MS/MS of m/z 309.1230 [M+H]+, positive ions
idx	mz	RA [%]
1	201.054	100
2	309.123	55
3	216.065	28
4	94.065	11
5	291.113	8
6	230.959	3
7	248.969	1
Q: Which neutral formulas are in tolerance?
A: C8H14F2N8O3 (+0.1 ppm), C18H16N2O3 (-1.2 ppm), C13H17ClN6O (+1.6 ppm); 23 CHNOPSFCl formulas within 5 ppm
Q: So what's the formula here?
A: C18H16N2O3
Q: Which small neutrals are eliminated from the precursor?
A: H2O (water) to 291.113
Q: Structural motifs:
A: carboxylic acid, secondary amine, benzene ring, pyridine, furan
Q: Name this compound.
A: 3-(5-{[(3-pyridylmethyl)amino]methyl}-2-furyl)benzoic acid
Q: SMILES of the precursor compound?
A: O=C(O)c1cccc(-c2ccc(CNCc3cccnc3)o2)c1
Q: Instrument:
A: Orbitrap ID-X
Q: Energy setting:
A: 15% (normalized)
